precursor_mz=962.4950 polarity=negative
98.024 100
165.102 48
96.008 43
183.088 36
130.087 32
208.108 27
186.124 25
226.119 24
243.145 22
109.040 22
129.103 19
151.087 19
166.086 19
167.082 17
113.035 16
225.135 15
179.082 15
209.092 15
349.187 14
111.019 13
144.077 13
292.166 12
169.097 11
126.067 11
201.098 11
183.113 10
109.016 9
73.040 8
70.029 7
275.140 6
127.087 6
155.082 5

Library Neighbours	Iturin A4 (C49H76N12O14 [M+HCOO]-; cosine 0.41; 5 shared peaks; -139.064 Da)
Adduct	[M-H]-
Neutral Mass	963.5025
Formula	C43H69N11O14
Fragments	292.166 C15H22N3O3-, 275.140 C15H19N2O3-, 226.119 C10H16N3O3-
Smiles	CC(C)CC(NC(=O)C(CC(N)=O)NC(=O)C(CC(C)C)NC(=O)C(CC(N)=O)NC(=O)C(C)NC(=O)CNC(=O)C(CO)NC(=O)C(CC(C)C)NC(=O)C(N)Cc1ccc(O)cc1)C(=O)O
Name	Carcinoembryonic Antigen CEA
Instrument	Orbitrap ID-X
Collision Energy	60% (normalized)
